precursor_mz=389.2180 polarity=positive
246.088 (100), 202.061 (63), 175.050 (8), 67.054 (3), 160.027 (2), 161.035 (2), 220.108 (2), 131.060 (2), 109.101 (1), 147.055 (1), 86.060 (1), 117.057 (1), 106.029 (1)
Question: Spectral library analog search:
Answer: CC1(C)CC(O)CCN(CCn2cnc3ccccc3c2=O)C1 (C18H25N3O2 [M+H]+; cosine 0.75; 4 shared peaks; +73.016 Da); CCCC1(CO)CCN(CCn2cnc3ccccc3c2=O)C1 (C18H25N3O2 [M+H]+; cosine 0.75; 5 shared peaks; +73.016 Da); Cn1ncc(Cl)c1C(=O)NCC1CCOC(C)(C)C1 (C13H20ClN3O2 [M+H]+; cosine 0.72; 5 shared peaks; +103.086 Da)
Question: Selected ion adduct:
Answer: [M+H]+
Question: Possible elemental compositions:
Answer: C10H26F2N10O4 (+0.2 ppm), C20H36O3S2 (+0.4 ppm), C12H32N6O6S (+0.8 ppm), C20H28N4O4 (-0.9 ppm), C13H25F5N8 (-3.9 ppm); 35 CHNOPSFCl formulas within 5 ppm
Question: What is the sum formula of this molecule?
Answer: C20H28N4O4
Question: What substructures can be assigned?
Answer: alcohol, urea, benzene ring, morpholine
Question: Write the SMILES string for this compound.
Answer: O=C(NCC1(O)CCCCCC1)Nc1ccc2nc(N3CCOCC3)oc2c1
Question: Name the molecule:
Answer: 1-[(1-hydroxycycloheptyl)methyl]-3-[2-(morpholin-4-yl)-1,3-benzoxazol-6-yl]urea
Question: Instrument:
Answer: Orbitrap ID-X
Question: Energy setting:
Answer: NCE 60%
